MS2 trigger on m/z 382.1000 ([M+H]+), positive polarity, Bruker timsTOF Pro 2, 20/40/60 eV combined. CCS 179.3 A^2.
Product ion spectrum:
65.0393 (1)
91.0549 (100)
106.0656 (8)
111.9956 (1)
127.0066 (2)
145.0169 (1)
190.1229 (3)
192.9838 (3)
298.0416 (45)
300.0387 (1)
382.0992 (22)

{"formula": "C17H20ClN3O3S", "smiles": "Nc1ncc(Cl)cc1S(=O)(=O)N(Cc1ccccc1)C(CO)C1CC1"}
